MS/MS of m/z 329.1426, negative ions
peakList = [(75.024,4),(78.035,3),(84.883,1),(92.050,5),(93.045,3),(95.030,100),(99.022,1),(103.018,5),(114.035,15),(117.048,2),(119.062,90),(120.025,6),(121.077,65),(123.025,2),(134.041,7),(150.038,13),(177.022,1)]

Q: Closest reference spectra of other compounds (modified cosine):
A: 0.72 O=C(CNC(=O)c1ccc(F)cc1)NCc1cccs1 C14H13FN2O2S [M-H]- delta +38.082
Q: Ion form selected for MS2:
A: [M-H]-
Q: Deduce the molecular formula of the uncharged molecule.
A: C17H19FN4O2
Q: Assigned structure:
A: O=C(CNC(=O)c1ccc(F)cc1)NCc1cc2n(n1)CCCC2
Q: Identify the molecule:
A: 2-[(4-fluorophenyl)formamido]-N-({4H,5H,6H,7H-pyrazolo[1,5-a]pyridin-2-yl}methyl)acetamide
Q: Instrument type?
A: Bruker timsTOF Pro 2
Q: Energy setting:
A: 60 eV
Q: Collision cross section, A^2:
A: 181.0
